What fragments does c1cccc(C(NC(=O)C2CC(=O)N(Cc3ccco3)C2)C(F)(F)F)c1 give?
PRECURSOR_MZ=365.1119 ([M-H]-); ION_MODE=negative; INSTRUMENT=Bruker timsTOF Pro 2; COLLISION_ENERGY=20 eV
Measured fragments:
"mz","Relative intensity"
"117.035","0.10"
"142.029","0.03"
"162.036","0.20"
"196.064","0.08"
"202.051","0.06"
"224.059","0.09"
"277.099","0.13"
"305.094","0.35"
"325.100","1.00"
"345.106","0.07"
"365.112","0.86"
CCS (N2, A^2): 183.1
